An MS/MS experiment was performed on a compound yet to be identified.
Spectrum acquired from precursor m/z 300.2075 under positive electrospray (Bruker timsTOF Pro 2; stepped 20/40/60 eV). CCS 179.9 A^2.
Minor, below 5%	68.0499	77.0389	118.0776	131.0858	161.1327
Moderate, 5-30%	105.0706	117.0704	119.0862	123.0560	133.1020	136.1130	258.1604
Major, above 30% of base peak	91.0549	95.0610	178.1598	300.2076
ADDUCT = [M+H]+
NEUTRAL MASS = 299.1998
FRAGMENTS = 178.1598 C12H20N+; 95.0610 C5H7N2+; 91.0549 C7H7+
DIAGNOSTIC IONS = 91.0549 = benzyl/tropylium
FORMULA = C18H25N3O
GROUPS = amide, benzene ring, pyrazole
SMILES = CC(C)c1ccc(CCCNC(=O)Cc2cnn(C)c2)cc1
